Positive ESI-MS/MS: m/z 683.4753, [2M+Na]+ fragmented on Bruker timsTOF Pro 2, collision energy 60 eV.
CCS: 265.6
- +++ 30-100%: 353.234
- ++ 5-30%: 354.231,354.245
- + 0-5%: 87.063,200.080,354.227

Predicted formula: C19H30N4O
Which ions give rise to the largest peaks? 200.080 C9H11N3NaO+
Putative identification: 1-(cyclohexylmethyl)-1-cyclopropyl-3-(5-cyclopropyl-1-ethyl-1H-pyrazol-3-yl)urea
Proposed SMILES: CCn1nc(NC(=O)N(CC2CCCCC2)C2CC2)cc1C1CC1
